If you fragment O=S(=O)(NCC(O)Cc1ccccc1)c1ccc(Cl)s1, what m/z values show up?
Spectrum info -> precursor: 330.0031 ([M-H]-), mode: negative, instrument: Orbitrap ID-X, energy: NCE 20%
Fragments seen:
330.0026:100[C13H13ClNO3S2-] 237.9399:53[C6H5ClNO3S2-] 311.9919:27[C13H11ClNO2S2-] 195.9294:11[C4H3ClNO2S2-] 294.0262:10[C13H12NO3S2-] 180.9184:7[C4H2ClO2S2-] 94.9829:2 276.0158:2[C13H10NO2S2-]
